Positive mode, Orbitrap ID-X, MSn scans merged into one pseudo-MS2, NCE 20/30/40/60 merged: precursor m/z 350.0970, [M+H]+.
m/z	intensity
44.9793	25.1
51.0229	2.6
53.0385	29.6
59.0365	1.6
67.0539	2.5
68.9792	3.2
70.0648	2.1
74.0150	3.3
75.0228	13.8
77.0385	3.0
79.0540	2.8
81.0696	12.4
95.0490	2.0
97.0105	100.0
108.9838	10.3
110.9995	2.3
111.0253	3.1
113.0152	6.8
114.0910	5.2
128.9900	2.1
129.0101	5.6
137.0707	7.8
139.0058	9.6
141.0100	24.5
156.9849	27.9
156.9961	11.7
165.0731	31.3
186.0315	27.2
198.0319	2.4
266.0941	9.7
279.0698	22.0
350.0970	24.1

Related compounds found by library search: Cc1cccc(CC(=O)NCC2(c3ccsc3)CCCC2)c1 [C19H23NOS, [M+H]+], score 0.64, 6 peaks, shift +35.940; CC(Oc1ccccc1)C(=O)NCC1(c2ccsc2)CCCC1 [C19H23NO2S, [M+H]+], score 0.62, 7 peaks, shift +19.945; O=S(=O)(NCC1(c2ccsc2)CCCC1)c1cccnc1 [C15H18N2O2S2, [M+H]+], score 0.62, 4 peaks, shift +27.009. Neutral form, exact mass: 349.0903. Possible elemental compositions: C18H20ClNO2S (-1.7 ppm), C11H19F4N3OS2 (-2.4 ppm), C15H15N3O7 (-3.7 ppm), C14H21FNO4PS (-4.5 ppm); 48 CHNOPSFCl formulas within 5 ppm. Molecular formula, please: C18H20ClNO2S. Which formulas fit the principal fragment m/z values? 279.0698 C17H13NOS+, 186.0315 C8H9ClNO2+, 165.0731 C10H13S+, 141.0100 C7H6ClO+, 97.0105 C5H5S+, 81.0696 C6H9+, 75.0228 C6H3+, 53.0385 C4H5+. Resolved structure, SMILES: O=C(COc1ccc(Cl)cc1)NCC1(c2ccsc2)CCCC1.
